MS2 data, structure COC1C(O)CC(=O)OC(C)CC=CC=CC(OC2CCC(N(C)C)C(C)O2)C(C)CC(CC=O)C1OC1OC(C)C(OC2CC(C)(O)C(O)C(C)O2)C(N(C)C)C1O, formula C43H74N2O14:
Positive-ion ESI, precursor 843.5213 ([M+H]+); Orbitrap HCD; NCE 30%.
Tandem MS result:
Masse 174.1124 Int. 100 [C8H16NO3+], Masse 142.1224 Int. 26 [C8H16NO+], Masse 101.0594 Int. 24 [C5H9O2+], Masse 83.0487 Int. 15 [C5H7O+], Masse 145.0857 Int. 14 [C7H13O3+], Masse 43.0176 Int. 9 [C2H3O+], Masse 127.0749 Int. 9 [C7H11O2+], Masse 156.1017 Int. 8 [C8H14NO2+], Masse 98.0960 Int. 5 [C6H12N+], Masse 132.1017 Int. 5 [C6H14NO2+], Masse 88.0753 Int. 4 [C4H10NO+], Masse 116.0702 Int. 3 [C5H10NO2+]
